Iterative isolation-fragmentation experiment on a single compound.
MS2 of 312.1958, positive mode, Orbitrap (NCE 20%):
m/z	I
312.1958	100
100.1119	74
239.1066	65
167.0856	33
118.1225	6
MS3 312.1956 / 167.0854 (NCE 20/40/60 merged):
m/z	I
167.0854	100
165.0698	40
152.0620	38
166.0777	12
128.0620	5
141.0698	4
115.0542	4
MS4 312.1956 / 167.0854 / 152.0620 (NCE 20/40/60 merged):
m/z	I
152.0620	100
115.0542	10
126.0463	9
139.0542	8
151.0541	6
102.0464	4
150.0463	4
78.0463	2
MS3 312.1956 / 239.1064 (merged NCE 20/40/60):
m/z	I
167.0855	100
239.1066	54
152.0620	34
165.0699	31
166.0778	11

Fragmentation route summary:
C20H26NO2+, minus C7H15NO2 gives C13H11+, minus CH3 gives C12H8+
C20H26NO2+, minus C4H11N gives C16H15O2+
Which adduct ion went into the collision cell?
[M+H]+
Which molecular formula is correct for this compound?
C20H25NO2
Deduced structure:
CCN(CC)CCOC(=O)C(c1ccccc1)c1ccccc1
Which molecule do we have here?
adiphenine
